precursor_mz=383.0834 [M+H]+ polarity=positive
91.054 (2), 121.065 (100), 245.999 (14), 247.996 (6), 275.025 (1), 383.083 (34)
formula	C17H19ClN2O4S
precursor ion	C17H20ClN2O4S+
smiles	COc1cccc(CNC(=O)c2cc(S(=O)(=O)N(C)C)ccc2Cl)c1
name	2-chloro-5-(dimethylsulfamoyl)-N-[(3-methoxyphenyl)methyl]benzamide
instrument	Bruker timsTOF Pro 2
collision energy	20 eV
ccs	191.1
